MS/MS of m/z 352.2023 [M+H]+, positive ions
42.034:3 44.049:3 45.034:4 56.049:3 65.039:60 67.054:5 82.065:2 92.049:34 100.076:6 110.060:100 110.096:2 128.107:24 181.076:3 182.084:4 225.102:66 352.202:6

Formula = C21H25N3O2
Fragments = 225.102 C14H13N2O+; 128.107 C7H14NO+; 110.060 C6H8NO+; 100.076 C5H10NO+; 92.049 C6H6N+; 67.054 C5H7+; 65.039 C5H5+; 45.034 C2H5O+
Smiles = Cc1ccc(Cc2ccccn2)cc1NC(=O)N1CCOC2(CCC2)C1
Instrument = Orbitrap ID-X, MSn scans merged into one pseudo-MS2
Collision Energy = stepped or merged NCE 20/30/40/60
